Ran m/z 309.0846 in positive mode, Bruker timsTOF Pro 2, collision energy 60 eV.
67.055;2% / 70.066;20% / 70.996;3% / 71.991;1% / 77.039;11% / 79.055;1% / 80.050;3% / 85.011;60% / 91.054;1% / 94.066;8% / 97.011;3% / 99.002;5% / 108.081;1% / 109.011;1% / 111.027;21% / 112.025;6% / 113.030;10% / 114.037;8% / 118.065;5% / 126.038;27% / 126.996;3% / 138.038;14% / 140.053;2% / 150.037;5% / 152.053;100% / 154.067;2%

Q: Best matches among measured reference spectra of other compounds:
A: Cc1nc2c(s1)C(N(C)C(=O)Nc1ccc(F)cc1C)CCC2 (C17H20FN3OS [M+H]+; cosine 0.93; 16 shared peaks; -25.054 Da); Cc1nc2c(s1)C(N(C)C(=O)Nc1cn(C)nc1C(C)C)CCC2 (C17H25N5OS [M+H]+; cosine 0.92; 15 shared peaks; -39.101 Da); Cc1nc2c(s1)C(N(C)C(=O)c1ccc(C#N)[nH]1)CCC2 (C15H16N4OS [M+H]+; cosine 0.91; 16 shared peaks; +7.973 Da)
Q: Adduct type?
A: [M+H]+
Q: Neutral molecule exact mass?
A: 308.0766
Q: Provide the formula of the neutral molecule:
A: C13H16N4OS2
Q: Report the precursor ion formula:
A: C13H17N4OS2+
Q: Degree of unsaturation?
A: 8
Q: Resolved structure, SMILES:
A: c12nc(C)sc1C(N(C)C(=O)Nc1cnsc1)CCC2
Q: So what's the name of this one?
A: 3-methyl-3-(2-methyl-4,5,6,7-tetrahydro-1,3-benzothiazol-7-yl)-1-(1,2-thiazol-4-yl)urea
